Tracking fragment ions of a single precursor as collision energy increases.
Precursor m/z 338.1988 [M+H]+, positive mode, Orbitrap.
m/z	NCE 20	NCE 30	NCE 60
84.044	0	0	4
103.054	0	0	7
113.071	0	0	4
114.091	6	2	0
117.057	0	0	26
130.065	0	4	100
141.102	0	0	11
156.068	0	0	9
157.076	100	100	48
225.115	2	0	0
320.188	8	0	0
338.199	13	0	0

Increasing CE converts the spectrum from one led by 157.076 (C10H9N2+) to one led by 130.065 (C9H8N+).
fragments: 157.076 C10H9N2+, 141.102 C7H13N2O+, 130.065 C9H8N+, 117.057 C8H7N+
formula: C19H23N5O
smiles: OC1CC(Cn2cccn2)CC1NCc1ccnn1-c1ccccc1
